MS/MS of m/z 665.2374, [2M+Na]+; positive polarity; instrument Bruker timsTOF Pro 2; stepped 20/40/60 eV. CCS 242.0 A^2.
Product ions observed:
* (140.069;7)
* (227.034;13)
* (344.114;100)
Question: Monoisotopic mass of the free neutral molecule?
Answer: 321.1237
Question: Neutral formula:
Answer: C14H16FN5O3
Question: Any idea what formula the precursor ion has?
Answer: C28H32F2N10NaO6+
